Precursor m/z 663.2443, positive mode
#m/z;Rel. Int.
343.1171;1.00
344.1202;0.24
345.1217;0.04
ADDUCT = [2M+Na]+
NEUTRAL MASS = 320.1273
FORMULA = C18H16N4O2
FRAGMENTS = 343.1171 C18H16N4NaO2+
RDBE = 13
INSTRUMENT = Bruker timsTOF Pro 2
COLLISION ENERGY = stepped 20/40/60 eV
CCS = 246.7
